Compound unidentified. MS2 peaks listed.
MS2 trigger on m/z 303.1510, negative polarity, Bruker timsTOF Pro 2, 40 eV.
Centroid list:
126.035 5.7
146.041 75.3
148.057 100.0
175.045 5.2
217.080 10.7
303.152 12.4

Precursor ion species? [M-H]-. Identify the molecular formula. C17H21FN2O2. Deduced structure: CC(C)OC1CC(NC(=O)Cc2c[nH]c3cc(F)ccc23)C1. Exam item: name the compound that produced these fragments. 2-(6-fluoro-1H-indol-3-yl)-N-[(1s,3s)-3-(propan-2-yloxy)cyclobutyl]acetamide.
